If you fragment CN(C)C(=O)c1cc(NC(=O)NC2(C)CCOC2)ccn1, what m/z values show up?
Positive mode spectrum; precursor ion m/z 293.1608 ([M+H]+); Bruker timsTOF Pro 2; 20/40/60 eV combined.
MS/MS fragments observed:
HIGH [30-100%]: 93.0455	166.0981	293.1607 | MID [5-30%]: 192.0775	121.0404	119.0247 | LOW [0-5%]: 66.0343	147.0199
CCS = 168.2
